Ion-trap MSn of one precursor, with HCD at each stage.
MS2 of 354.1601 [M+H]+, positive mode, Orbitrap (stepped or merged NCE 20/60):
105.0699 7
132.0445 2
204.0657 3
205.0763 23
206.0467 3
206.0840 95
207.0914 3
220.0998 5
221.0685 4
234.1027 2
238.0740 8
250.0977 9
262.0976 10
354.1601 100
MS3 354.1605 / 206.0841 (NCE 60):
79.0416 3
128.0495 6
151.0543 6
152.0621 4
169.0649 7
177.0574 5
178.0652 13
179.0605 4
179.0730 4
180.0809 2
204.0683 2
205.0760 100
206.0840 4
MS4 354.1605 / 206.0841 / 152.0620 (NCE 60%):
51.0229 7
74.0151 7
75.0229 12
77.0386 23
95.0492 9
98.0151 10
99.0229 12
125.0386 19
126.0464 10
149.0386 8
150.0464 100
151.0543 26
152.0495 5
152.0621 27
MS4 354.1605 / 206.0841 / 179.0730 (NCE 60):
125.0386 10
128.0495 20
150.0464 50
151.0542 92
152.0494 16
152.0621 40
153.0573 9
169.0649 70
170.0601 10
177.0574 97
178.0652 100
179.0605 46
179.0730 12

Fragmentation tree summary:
C23H20N3O+, minus C9H10NO gives C14H10N2+, minus C2H2N2 gives C12H8+
C23H20N3O+, minus C9H10NO gives C14H10N2+, minus CHN gives C13H9N+
1. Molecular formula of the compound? C23H19N3O
2. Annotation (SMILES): c12ccccc1c(C(=O)NCCc1ccccc1)cc(-c1cccnc1)n2
